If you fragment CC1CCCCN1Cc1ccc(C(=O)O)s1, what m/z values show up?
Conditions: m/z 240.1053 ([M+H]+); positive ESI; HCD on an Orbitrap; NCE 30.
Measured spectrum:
mz,intensity,formula
97.010,91,C5H5S+
98.096,52,C6H12N+
141.000,999,C6H5O2S+
240.104,39,C12H18NO2S+
